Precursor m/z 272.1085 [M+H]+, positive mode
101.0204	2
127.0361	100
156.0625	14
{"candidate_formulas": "C6H12F3N7O2 (+2.8 ppm), C13H15F2NO3 (-2.9 ppm), C8H21N3O3S2 (-4.5 ppm), C8H13N7O4 (-6.2 ppm), C9H19F2N3S2 (+8.8 ppm); 24 CHNOPSFCl formulas within 10 ppm", "formula": "C13H15F2NO3", "fragments": "156.0625 C8H8F2N+, 127.0361 C7H5F2+", "smiles": "CCC(=O)N(CCC(=O)O)Cc1cccc(F)c1F", "name": "3-{N-[(2,3-difluorophenyl)methyl]propanamido}propanoic acid", "instrument": "Bruker timsTOF Pro 2", "collision_energy": "40 eV", "ccs": "153.8"}
